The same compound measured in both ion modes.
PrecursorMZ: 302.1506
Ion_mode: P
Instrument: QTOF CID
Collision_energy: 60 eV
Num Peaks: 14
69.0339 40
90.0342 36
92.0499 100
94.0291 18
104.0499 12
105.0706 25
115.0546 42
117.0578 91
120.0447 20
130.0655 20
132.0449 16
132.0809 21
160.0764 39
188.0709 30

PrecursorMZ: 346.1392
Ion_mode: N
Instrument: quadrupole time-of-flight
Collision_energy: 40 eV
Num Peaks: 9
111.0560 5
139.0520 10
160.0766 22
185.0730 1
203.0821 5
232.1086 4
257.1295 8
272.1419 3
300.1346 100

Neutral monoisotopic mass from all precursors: 301.1433 from 302.1506 as [M+H]+; 301.1410 from 346.1392 as [M+HCOO]-.
Give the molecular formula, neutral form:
C16H19N3O3
Assigned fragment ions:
from the [M+H]+ precursor, 160.0764 C10H10NO+, 117.0578 C8H7N+, 92.0499 C6H6N+, 90.0342 C6H4N+, 69.0339 C4H5O+
Chemical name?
3-cyclopropaneamido-N-(2-oxopiperidin-3-yl)benzamide
Best-matching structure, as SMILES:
O=C(NC1CCCNC1=O)c1cccc(NC(=O)C2CC2)c1
